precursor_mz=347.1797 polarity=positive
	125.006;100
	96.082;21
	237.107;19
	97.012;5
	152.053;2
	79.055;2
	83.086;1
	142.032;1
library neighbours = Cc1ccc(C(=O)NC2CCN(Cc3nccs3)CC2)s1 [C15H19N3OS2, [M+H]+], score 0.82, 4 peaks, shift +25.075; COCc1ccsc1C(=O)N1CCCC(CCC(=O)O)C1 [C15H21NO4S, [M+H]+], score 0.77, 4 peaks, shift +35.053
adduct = [M+H]+
neutral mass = 346.1715
formula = C19H26N2O2S
fragments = 237.107 C12H17N2OS+, 125.006 C6H5OS+, 96.082 C6H10N+
smiles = Cc1cc(C(=O)NC2CC3CN(C(=O)CC4CC4(C)C)CC32)cs1
instrument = Bruker timsTOF Pro 2
collision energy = 40 eV
ccs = 184.3
